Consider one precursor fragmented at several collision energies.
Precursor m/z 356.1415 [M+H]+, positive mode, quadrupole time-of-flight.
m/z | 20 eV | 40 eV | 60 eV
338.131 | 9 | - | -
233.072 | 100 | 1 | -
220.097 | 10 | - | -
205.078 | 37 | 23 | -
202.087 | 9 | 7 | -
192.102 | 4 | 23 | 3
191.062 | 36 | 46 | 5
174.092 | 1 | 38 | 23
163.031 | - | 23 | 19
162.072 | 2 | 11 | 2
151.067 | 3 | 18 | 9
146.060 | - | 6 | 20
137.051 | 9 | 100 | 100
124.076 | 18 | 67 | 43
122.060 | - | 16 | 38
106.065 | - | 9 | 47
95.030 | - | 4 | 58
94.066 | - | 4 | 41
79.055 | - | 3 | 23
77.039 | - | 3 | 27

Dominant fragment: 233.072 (C12H10FN2O2+) at low energy, 137.051 (C7H6FN2+) at high energy.
1. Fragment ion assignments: 233.072 C12H10FN2O2+, 205.078 C11H10FN2O+, 192.102 C11H14NO2+, 191.062 C10H8FN2O+, 174.092 C11H12NO+, 163.031 C8H4FN2O+, 151.067 C8H8FN2+, 146.060 C9H8NO+
2. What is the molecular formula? C19H18FN3O3
3. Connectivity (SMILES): Cc1ccc(NC(=O)CCCc2nc(-c3ccc(F)cc3)no2)c(O)c1
